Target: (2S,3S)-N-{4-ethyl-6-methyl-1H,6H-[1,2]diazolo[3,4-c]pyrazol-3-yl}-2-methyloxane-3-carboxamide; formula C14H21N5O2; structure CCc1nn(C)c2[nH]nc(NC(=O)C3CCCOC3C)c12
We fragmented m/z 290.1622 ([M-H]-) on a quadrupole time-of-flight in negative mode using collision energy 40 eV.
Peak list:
ions = [(149.0830,100),(134.0595,59),(119.0357,8)]
CCS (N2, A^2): 175.8
